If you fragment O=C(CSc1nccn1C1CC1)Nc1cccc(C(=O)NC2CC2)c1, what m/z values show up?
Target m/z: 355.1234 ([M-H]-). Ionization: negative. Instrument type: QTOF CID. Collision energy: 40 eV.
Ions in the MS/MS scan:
Minor (<5%)	82.0290 [C4H4NO-], 113.0172 [C4H5N2S-], 118.0316, 175.0898, 192.0513
Moderate (5-30%)	118.0284 [C7H4NO-], 201.0660 [C11H9N2O2-], 241.1102, 281.1422
Major (>30%)	97.9942 [C3H2N2S-], 139.0339 [C6H7N2S-]
CCS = 188.6
